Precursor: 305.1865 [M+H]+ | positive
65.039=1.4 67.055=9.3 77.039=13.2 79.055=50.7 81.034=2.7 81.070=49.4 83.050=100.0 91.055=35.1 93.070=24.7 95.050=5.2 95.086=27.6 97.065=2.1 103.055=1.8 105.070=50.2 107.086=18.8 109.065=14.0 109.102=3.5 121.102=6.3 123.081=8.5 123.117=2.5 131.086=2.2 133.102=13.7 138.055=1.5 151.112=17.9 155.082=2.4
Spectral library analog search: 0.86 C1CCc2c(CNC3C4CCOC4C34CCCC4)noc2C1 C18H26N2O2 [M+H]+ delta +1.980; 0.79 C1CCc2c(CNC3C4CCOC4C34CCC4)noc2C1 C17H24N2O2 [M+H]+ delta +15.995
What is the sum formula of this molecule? C17H24N2O3
What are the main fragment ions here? 107.086 C8H11+, 105.070 C8H9+, 95.086 C7H11+, 93.070 C7H9+, 91.055 C7H7+, 83.050 C5H7O+, 81.070 C6H9+, 79.055 C6H7+
Give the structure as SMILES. C1CCC2(C1)C(NCc1noc3c1COCC3)C1CCOC12
Instrument: Bruker timsTOF Pro 2
Energy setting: 40 eV
CCS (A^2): 178.0
